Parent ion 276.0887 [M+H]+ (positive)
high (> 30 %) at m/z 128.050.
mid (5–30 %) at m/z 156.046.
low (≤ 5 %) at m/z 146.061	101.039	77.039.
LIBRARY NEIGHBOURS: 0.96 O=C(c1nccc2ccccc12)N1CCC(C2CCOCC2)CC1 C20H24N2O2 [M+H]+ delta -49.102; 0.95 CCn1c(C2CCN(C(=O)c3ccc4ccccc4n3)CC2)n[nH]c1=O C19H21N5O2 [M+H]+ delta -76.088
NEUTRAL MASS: 275.0807
FORMULA: C15H9N5O
PRECURSOR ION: C15H10N5O+
FRAGMENTS: 128.050 C9H6N+
SMILES: c1ccc2c(-c3nc(-c4cnccn4)no3)cncc2c1
INSTRUMENT: Bruker timsTOF Pro 2
COLLISION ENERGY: 40 eV
CCS: 165.7
